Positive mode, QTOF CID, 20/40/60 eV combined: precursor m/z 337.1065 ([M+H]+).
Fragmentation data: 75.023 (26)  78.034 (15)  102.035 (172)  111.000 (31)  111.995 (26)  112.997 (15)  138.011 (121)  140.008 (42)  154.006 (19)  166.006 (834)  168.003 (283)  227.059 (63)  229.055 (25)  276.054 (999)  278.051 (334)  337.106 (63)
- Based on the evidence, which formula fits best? C15H17ClN4O3
- Proposed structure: O=C(NCCO)c1ccc(NCc2noc(C3CC3)n2)cc1Cl
- What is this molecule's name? 2-chloro-4-{[(5-cyclopropyl-1,2,4-oxadiazol-3-yl)methyl]amino}-N-(2-hydroxyethyl)benzamide
